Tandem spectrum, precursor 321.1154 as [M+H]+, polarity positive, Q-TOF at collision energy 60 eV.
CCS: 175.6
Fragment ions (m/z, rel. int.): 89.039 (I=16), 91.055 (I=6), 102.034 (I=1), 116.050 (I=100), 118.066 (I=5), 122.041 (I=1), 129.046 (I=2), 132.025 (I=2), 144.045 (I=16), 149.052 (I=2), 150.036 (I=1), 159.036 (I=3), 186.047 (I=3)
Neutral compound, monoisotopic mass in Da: 320.1073. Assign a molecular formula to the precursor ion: C18H14FN4O+. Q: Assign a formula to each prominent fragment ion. 186.047 C10H5FN3+; 144.045 C9H6NO+; 118.066 C8H8N+. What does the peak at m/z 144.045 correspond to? C9H6NO+. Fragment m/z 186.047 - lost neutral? C8H9NO. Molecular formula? C18H13FN4O. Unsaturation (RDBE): 14. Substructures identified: amide, benzene ring, indole, pyrazole, aryl fluoride. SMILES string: O=C(Nc1c[nH]nc1-c1ccccc1F)c1ccc2[nH]ccc2c1.
